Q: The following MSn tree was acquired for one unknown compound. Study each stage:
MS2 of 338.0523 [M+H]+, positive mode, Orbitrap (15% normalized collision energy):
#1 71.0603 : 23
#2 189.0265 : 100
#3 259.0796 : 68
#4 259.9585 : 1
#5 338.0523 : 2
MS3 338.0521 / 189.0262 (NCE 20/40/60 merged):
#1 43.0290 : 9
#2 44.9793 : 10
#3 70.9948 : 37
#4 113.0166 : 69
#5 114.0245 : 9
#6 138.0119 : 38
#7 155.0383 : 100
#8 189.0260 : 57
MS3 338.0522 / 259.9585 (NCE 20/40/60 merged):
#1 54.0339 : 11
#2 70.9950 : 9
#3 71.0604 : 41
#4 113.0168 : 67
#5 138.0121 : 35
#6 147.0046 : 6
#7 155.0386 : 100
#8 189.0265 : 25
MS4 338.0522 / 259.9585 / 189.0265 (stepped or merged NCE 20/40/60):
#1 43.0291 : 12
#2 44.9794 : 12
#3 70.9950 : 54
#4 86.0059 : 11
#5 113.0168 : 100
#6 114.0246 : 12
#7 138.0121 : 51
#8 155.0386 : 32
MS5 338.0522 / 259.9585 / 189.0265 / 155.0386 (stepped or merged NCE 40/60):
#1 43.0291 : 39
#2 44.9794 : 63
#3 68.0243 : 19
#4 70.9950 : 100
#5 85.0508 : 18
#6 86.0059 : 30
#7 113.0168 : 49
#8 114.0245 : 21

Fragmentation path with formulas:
C8H16N7O2S3+, minus C3H7N3O2S gives C5H9N4S2+
Candidate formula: C8H15N7O2S3. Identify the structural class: Thiazoles. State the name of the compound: famotidine. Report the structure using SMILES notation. NC(N)=Nc1nc(CSCCC(N)=NS(N)(=O)=O)cs1.
